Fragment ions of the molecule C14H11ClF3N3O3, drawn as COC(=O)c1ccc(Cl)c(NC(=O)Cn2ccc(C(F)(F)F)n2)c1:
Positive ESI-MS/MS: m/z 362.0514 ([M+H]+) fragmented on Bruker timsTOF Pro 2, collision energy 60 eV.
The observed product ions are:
68.9947 58 CF3+ / 75.0040 140 / 79.0289 163 C4H3N2+ / 90.0339 44 C6H4N+ / 95.0098 32 / 96.0055 39 / 99.0354 317 C4H4FN2+ / 101.0199 531 / 102.0149 172 C4H2F2N+ / 118.0286 53 C7H4NO+ / 122.0219 106 / 129.0261 225 C5H3F2N2+ / 131.0374 38 / 138.0110 96 / 140.0259 86 C7H7ClN+ / 149.0327 1000 C5H4F3N2+ / 154.0058 36 / 198.0322 90
CCS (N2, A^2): 176.8
